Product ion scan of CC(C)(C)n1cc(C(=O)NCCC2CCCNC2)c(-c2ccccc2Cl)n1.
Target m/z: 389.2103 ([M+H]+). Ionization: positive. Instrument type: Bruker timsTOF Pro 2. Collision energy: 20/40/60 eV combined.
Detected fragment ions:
s [30-100%]: 205.0174, 389.2116. m [5-30%]: 261.0799, 178.0060. w [0-5%]: 150.0111, 112.1126.
